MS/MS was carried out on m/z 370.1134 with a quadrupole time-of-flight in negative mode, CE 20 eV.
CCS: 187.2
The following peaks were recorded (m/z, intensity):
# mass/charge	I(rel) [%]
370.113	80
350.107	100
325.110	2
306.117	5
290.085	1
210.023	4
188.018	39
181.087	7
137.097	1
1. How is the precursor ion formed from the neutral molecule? [M-H]-
2. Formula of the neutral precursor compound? C17H22FNO5S
3. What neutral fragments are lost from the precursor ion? FH (hydrogen fluoride) to 350.107
4. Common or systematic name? 2-(1-{[(2-fluoro-5-methanesulfonylphenyl)carbamoyl]methyl}cyclohexyl)acetic acid
5. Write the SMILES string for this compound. CS(=O)(=O)c1ccc(F)c(NC(=O)CC2(CC(=O)O)CCCCC2)c1
